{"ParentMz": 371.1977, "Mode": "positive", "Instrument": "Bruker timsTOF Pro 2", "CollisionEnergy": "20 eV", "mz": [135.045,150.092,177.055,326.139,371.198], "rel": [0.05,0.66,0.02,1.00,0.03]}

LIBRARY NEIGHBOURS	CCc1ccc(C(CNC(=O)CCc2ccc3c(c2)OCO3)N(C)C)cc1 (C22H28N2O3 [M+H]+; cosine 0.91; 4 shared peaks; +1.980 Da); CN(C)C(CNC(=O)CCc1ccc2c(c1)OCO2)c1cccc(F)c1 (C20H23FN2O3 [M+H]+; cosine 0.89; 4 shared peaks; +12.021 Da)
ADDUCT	[M+H]+
CANDIDATE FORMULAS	C17H33F2O2PS (-0.7 ppm), C20H31ClO4 (-1.8 ppm), C21H26N2O4 (+3.2 ppm), C15H35N2O2PS2 (+7.2 ppm), C18H28ClFN4O (-8.5 ppm); 60 CHNOPSFCl formulas within 10 ppm
FORMULA	C21H26N2O4
FRAGMENTS	326.139 C19H20NO4+, 150.092 C9H12NO+, 135.045 C8H7O2+
NEUTRAL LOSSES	C2H7N (dimethylamine or ethylamine) to 326.139
DIAGNOSTIC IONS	135.045 = methylenedioxybenzyl or methoxybenzoyl
GROUPS	amide; methoxy; tertiary amine; benzene ring
SMILES	COc1ccc(C(CNC(=O)CCc2ccc3c(c2)OCO3)N(C)C)cc1
